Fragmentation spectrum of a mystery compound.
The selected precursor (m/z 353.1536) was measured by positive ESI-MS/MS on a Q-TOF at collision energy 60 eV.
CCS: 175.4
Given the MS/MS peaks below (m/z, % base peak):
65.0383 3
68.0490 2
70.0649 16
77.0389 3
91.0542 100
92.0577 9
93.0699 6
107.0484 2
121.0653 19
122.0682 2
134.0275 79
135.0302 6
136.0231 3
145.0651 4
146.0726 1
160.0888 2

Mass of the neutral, [M+H]+ basis: 353.1536 - 1.0073 = 352.1463 Da
Elemental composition C17H24N2O4S (+1.8 ppm, RDBE 7), picked from 70 formulas within 10 ppm.
Observed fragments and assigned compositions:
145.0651 C10H9O+, loss of C7H16N2O3S
134.0275 C4H8NO2S+, loss of C13H17NO2
121.0653 C8H9O+, loss of C9H16N2O3S
93.0699 C7H9+, loss of C10H16N2O4S
91.0542 C7H7+, loss of C10H18N2O4S; benzyl/tropylium
70.0649 C4H8N+, loss of C13H17NO4S; pyrrolinium (proline/pyrrolidine immonium)
65.0383 C5H5+, loss of C12H20N2O4S
The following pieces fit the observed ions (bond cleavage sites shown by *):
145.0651 *CC(*)Cc1ccccc1OC
134.0275 *CN1CCCS1(=O)=O
121.0653 *Cc1ccccc1OC
93.0699 *Cc1ccccc1*
Match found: C17H24N2O4S / C(c1ccccc1OC)C1CCCN1C(=O)CN1CCCS1(=O)=O
